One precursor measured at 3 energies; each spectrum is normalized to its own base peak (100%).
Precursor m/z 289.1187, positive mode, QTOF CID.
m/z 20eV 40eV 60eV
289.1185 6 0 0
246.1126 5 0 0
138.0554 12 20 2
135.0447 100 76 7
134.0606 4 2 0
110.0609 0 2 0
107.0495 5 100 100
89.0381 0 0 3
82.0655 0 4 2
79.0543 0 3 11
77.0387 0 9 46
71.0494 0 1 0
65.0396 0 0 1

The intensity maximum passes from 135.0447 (C8H7O2+) at low energy to 107.0495 (C7H7O+) at high energy.
Q: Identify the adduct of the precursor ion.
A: [M+H]+
Q: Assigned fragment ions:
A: 138.0554 C7H8NO2+; 135.0447 C8H7O2+; 107.0495 C7H7O+; 79.0543 C6H7+; 77.0387 C6H5+
Q: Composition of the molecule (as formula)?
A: C15H16N2O4
Q: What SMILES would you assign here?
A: CC(C)c1ocnc1C(=O)NCc1ccc(C(=O)O)cc1
